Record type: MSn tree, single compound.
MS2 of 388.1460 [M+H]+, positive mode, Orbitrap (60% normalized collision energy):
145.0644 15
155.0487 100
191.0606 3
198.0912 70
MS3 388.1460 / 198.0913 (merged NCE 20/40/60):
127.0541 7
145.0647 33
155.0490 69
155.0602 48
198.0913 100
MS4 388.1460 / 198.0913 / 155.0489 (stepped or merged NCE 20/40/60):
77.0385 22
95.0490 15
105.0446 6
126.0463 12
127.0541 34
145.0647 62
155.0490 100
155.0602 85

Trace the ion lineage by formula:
C23H19FN3O2+, minus C10H7FN2O gives C13H12NO+, minus C2H5N gives C11H7O+
1. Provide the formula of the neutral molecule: C23H18FN3O2
2. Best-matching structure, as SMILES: O=C(NCCOc1ccc(-c2ccc(F)cc2)nn1)c1ccc2ccccc2c1
